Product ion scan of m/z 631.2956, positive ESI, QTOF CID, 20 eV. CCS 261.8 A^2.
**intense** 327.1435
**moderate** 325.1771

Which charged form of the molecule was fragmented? [2M+Na]+
What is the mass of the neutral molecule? 304.1535
Neutral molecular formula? C15H20N4O3
Parent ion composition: C30H40N8NaO6+
Sum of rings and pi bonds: 8
